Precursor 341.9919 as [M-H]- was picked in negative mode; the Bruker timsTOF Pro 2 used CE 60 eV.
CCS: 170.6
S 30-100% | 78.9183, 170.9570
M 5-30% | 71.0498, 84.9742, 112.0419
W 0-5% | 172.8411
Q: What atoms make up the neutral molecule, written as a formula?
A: C12H14BrN3O2S
Q: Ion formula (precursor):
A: C12H13BrN3O2S-
Q: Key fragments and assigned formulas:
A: 170.9570 C5H4BrN2-, 112.0419 C5H6NO2-, 84.9742 C3HOS-, 78.9183 Br-, 71.0498 C4H7O-
Q: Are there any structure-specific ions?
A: 78.9183 = bromide
Q: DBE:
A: 7
Q: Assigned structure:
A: CCC(=O)N1CSCC1C(=O)Nc1ccc(Br)cn1
